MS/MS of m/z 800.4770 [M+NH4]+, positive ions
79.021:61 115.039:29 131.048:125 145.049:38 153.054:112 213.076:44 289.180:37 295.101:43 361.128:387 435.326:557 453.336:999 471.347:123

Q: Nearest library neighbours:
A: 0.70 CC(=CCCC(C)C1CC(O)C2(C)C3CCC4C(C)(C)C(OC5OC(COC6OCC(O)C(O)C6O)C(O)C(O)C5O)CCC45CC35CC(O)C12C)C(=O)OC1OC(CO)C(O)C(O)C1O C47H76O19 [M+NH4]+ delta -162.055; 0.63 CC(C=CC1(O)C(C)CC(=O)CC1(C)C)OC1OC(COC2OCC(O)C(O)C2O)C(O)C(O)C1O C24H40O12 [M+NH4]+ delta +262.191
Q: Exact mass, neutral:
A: 782.4453
Q: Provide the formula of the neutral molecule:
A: C41H66O14
Q: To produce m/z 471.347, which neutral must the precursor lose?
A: C11H23NO10
Q: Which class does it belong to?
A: Lipids and lipid-like molecules > Steroids and steroid derivatives > Steroidal glycosides
Q: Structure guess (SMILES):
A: C1(O)C(OC2C(OC3CCC45CC46CC(O)C4(C)C(C(C)CCC=C(C)C(=O)O)CC(O)C4(C)C6CCC5C3(C)C)OCC(O)C2O)OC(CO)C(O)C1O
Q: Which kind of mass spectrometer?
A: Orbitrap ID-X
Q: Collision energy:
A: 15% (normalized)
